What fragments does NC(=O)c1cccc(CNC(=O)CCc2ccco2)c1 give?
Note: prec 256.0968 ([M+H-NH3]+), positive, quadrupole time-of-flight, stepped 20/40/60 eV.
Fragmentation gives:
77.0393 13
79.0552 7
81.0342 32
91.0548 6
106.0656 19
115.0545 28
121.0298 9
127.0549 22
128.0625 67
129.0698 25
134.0606 100
141.0699 10
152.0621 7
153.0708 10
155.0864 6
157.0648 5
185.0604 9
211.0757 12
227.0706 7
256.0977 98
Collision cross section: 164.3
